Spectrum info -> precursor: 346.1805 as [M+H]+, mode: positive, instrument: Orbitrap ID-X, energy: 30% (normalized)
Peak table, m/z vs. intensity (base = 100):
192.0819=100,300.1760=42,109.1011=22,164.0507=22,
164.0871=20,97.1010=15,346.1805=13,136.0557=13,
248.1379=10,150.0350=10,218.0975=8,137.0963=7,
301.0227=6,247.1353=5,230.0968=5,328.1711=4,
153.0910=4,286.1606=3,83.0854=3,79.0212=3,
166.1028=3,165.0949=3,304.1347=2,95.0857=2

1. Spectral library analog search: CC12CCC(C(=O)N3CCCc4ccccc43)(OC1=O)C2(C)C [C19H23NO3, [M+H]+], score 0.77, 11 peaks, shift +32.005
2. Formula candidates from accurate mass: C13H21F2N7O2 (+2.2 ppm), C20H24FNO3 (-2.3 ppm), C18H24ClN5 (+3.5 ppm), C13H30ClFN3O2P (-4.6 ppm); 23 CHNOPSFCl formulas within 5 ppm
3. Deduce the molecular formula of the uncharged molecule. C20H24FNO3
4. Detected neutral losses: CH2O2 (formic acid (or H2O + CO)) to 300.1760
5. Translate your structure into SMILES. CC1CCc2cc(F)ccc2N1C(=O)C12CCC(C)(C(=O)O1)C2(C)C
6. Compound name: 1-[(6-fluoro-2-methyl-3,4-dihydro-1(2H)-quinolinyl)carbonyl]-4,7,7-trimethyl-2-oxabicyclo[2.2.1]heptan-3-one
